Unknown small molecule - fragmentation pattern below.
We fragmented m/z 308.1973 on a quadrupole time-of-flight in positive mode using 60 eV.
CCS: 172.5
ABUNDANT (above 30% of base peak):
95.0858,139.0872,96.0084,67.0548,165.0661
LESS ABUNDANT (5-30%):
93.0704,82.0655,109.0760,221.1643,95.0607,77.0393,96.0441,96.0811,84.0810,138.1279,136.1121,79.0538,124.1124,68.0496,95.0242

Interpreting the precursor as [M+H]+ gives M = 308.1973 - 1.0073, i.e. 307.1900 Da.
Tolerance 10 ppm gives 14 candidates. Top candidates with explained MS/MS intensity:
C9H25N9OS -0.8 ppm, 78%
C16H25N3O3 +1.4 ppm, 100%
C10H26N7O2P +4.8 ppm, 77%
C9H22FN9O2 +6.4 ppm, 80%
C14H24F3N3O +9.4 ppm, 76%
Top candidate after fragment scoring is C16H25N3O3 at +1.4 ppm with RDBE 6.
Can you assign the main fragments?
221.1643 C13H21N2O+, loss of C3H5NO2
165.0661 C8H9N2O2+, loss of C8H17NO
139.0872 C7H11N2O+, loss of C9H15NO2
109.0760 C6H9N2+, loss of C10H17NO3
96.0084 C4H2NO2+, loss of C12H24N2O
95.0858 C7H11+, loss of C9H15N3O3
93.0704 C7H9+, loss of C9H17N3O3
82.0655 C5H8N+, loss of C11H18N2O3
67.0548 C5H7+, loss of C11H19N3O3
Here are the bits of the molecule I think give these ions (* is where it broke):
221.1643 *C(=O)NC1CCN(CC2(*)CCCCC2)CC1
139.0872 *CN1CCC(NC(*)=O)CC1
109.0760 *CN1CCC(N*)CC1
96.0084 *C(=O)c1ccon1
Record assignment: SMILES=C1(NC(=O)c2ccon2)CCN(CC2(O)CCCCC2)CC1; formula=C16H25N3O3
Some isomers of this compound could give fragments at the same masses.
